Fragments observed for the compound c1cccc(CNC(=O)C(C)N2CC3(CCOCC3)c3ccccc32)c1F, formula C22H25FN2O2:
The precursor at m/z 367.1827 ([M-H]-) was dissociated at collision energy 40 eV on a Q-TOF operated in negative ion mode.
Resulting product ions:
{(131.0367 m/z, 3) C8H5NO- | (156.0809 m/z, 4) C11H10N- | (158.0614 m/z, 3) C10H8NO- | (158.0969 m/z, 27) C11H12N- | (170.0972 m/z, 24) C12H12N- | (186.0929 m/z, 4) C12H12NO- | (188.1078 m/z, 100) C12H14NO- | (241.1342 m/z, 11) C15H17N2O-}
Collision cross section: 190.3
